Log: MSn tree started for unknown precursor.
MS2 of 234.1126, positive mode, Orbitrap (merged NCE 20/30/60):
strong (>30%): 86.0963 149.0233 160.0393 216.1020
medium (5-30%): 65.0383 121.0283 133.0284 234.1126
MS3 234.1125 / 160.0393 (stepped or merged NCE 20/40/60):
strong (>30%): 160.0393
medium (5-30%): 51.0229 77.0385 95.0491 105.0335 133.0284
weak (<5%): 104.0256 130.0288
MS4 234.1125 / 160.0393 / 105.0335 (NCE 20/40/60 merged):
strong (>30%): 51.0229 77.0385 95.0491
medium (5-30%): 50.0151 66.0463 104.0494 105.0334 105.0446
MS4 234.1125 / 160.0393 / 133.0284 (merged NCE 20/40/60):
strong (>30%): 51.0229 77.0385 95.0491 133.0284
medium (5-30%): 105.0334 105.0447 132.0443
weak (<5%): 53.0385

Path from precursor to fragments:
C13H16NO3+, minus C4H10O gives C9H6NO2+, minus C2HNO gives C7H5O+
C13H16NO3+, minus C4H10O gives C9H6NO2+, minus CHN gives C8H5O2+
{"adduct": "[M+H]+", "formula": "C13H15NO3", "smiles": "O=C(O)c1ccccc1C(=O)N1CCCCC1"}
